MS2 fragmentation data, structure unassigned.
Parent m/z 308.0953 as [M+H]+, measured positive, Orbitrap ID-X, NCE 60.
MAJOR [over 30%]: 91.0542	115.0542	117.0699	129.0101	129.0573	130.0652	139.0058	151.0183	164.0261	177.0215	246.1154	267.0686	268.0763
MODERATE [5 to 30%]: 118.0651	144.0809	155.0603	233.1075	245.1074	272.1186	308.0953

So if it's [M+H]+, the molecule itself is 308.0953 - 1.0073 = 307.0880 Da.
5 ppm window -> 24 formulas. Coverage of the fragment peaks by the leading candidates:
C13H11F2N5O2 -0.2 ppm, 80%
C18H14ClN3 +1.3 ppm, 96%
C14H15FN3O2P -1.8 ppm, 76%
C8H12ClF2N9 +2.6 ppm, 96%
C16H10FN5O +3.5 ppm, 70%
Parsimony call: C18H14ClN3 (+1.3 ppm, RDBE 13) beats C8H12ClF2N9, which covers the fragments equally but needs more heteroatom kinds.
Annotated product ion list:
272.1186 C18H14N3+, loss of hydrogen chloride (ClH)
268.0763 C16H13ClN2+, loss of C2H2N
267.0686 C16H12ClN2+, loss of C2H3N
246.1154 C17H14N2+, loss of CHClN
245.1074 C17H13N2+, loss of CH2ClN
233.1075 C16H13N2+, loss of C2H2ClN
177.0215 C9H6ClN2+, loss of C9H9N
155.0603 C10H7N2+, loss of C8H8ClN
91.0542 C7H7+, loss of C11H8ClN3
Cleaved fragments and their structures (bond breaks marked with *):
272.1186 *c1ccc(-n2nc(-c3ccc(C)cc3)cc2CC#N)cc1
268.0763 *c1cc(-c2ccc(C)cc2)nn1-c1ccc(Cl)cc1
267.0686 *c1cc(-c2ccc(C)cc2)nn1-c1ccc(Cl)cc1
246.1154 *Cc1cc(-c2ccc(C)cc2)nn1-c1ccc(*)cc1
Final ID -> Cc1ccc(-c2cc(CC#N)n(-c3ccc(Cl)cc3)n2)cc1 | C18H14ClN3
